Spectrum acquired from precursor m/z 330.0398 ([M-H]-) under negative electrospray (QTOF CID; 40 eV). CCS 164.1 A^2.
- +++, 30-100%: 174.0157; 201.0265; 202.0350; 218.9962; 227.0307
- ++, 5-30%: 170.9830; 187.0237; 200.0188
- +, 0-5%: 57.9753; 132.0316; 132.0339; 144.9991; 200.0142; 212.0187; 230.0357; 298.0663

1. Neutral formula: C10H8F3N7OS
2. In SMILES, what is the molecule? COCc1nnc(Sc2cc(C(F)(F)F)nc3ncnn23)[nH]1
